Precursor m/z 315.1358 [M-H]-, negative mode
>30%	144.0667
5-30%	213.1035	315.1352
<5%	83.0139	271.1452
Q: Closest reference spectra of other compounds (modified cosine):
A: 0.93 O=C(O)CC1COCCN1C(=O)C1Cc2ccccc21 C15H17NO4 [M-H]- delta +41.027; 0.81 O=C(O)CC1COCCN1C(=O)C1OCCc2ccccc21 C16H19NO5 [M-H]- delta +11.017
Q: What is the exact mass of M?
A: 316.1423
Q: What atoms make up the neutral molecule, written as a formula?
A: C17H20N2O4
Q: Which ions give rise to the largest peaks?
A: 271.1452 C16H19N2O2-, 213.1035 C13H13N2O-, 144.0667 C6H10NO3-
Q: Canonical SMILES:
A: O=C(O)CC1COCCN1C(=O)CCc1ccc2[nH]ccc2c1
Q: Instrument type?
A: Bruker timsTOF Pro 2
Q: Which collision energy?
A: 20 eV
Q: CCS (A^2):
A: 171.7
